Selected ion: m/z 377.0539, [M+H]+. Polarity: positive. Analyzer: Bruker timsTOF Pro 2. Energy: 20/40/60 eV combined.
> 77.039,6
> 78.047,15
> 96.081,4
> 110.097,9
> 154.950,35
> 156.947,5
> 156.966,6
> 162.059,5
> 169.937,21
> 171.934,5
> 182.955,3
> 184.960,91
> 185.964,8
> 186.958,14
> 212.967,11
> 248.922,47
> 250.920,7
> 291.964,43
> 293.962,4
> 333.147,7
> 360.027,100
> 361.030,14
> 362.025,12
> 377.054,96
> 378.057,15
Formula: C14H21BrN2O3S
Groups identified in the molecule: methoxy; primary amine; sulfonamide; benzene ring; piperidine; aryl bromide
Can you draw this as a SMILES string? COc1cc(S(=O)(=O)N2CCCC(C(C)N)C2)ccc1Br
Assigned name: 1-[1-(4-bromo-3-methoxybenzenesulfonyl)piperidin-3-yl]ethan-1-amine
